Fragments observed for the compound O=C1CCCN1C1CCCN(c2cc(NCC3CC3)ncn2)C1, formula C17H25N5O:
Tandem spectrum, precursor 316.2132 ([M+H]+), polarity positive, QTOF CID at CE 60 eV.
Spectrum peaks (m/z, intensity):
203.130 | 0.38; 189.114 | 0.29; 177.114 | 0.93; 150.103 | 0.69; 149.084 | 1.00; 135.067 | 0.25; 123.067 | 0.53
Ion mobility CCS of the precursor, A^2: 178.5
